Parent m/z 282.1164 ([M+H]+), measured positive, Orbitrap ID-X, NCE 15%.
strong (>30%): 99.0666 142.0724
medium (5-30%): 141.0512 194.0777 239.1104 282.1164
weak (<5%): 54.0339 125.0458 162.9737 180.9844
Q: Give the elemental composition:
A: C12H13F2N5O
Q: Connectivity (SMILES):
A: CC(c1ccc(F)c(F)c1)n1cc(CNC(N)=O)nn1
